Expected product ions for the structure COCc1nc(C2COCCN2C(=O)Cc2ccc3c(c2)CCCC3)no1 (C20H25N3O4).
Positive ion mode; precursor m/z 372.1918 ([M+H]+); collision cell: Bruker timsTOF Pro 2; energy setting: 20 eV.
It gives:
- M [5-30%]: 145.1018; 372.1920; 258.1495
- S [30-100%]: 86.0601; 200.1036
Ion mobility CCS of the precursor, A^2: 195.9
